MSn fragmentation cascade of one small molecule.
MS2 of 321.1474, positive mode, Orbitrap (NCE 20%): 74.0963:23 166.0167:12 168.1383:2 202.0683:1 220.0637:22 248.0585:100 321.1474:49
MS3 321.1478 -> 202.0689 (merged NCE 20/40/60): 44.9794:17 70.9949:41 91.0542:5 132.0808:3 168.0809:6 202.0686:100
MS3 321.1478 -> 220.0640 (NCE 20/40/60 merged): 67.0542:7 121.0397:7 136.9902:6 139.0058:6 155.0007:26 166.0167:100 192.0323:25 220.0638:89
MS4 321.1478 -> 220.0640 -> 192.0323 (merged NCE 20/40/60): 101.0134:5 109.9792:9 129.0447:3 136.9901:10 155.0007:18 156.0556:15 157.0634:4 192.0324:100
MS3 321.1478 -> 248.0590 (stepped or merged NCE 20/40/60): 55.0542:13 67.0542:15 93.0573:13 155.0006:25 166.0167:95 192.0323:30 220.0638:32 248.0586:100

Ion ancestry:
C16H22ClN4O+ -(C5H11NO)-> C11H11ClN3+ -(C2H4)-> C9H7ClN3+
C16H22ClN4O+ -(C4H11N)-> C12H11ClN3O+
Question: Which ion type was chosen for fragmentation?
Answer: [M+H]+
Question: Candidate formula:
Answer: C16H21ClN4O
Question: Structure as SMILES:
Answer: CC(C)N(C)C(=O)C1CCN(c2ncc(C#N)cc2Cl)CC1
